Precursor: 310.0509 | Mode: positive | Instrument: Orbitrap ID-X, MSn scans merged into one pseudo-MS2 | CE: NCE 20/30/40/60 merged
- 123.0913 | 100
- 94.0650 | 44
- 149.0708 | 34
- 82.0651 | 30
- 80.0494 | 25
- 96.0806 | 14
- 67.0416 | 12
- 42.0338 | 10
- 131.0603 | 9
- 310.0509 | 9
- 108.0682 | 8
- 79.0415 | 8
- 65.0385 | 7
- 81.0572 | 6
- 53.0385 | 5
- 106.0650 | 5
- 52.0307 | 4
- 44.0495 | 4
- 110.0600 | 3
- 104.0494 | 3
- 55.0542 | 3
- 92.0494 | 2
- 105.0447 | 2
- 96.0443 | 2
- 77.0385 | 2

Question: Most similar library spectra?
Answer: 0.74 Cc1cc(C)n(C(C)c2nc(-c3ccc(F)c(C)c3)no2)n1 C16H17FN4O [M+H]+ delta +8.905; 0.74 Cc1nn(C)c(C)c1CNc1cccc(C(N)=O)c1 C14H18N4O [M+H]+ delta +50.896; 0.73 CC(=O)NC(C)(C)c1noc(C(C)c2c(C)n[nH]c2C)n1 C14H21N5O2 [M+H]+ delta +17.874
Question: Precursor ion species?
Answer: [M+H-H2O]+
Question: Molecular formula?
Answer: C14H15Cl2N3O2
Question: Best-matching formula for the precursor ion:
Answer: C14H14Cl2N3O+
Question: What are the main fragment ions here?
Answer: 149.0708 C8H9N2O+, 123.0913 C7H11N2+, 96.0806 C6H10N+, 94.0650 C6H8N+, 82.0651 C5H8N+, 80.0494 C5H6N+, 67.0416 C4H5N+, 42.0338 C2H4N+
Question: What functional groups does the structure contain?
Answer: alcohol, urea, benzene ring, aryl chloride
Question: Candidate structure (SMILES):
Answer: Cn1cccc1C(O)CNC(=O)Nc1ccc(Cl)c(Cl)c1
